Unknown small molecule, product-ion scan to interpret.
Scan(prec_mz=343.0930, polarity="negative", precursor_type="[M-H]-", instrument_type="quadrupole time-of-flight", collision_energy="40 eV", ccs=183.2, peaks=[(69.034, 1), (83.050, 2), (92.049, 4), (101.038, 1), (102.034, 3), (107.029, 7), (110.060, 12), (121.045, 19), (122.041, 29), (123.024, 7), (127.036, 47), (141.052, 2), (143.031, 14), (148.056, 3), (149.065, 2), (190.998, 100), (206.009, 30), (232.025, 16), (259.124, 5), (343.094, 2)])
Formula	C15H18F2N2O3S
Smiles	Cc1noc(C)c1CC(C)NS(=O)(=O)c1ccc(C(F)F)cc1
